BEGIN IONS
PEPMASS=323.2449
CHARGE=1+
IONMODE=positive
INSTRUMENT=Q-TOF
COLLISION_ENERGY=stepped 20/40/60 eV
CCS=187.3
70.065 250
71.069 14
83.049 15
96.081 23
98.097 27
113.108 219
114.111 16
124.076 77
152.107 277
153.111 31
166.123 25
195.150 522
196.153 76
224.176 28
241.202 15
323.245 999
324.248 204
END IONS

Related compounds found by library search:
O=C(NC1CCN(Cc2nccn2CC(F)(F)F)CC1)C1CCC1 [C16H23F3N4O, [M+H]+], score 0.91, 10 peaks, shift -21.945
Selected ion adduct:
[M+H]+
Possible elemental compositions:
C14H31FN4O3 (-1.2 ppm), C17H30N4O2 (+2.3 ppm), C16H35ClN2O2 (-3.4 ppm), C12H31ClN8 (+5.0 ppm), C14H34N4O2S (-8.1 ppm); 11 CHNOPSFCl formulas within 10 ppm
Proposed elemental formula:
C17H30N4O2
Interpreted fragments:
195.150 C11H19N2O+, 152.107 C9H14NO+, 124.076 C7H10NO+, 113.108 C6H13N2+, 70.065 C4H8N+
double_bond_equivalents:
5
Molecular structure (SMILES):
C1CN(C)CCN1C(=O)CN1CCC(NC(=O)C2CCC2)CC1
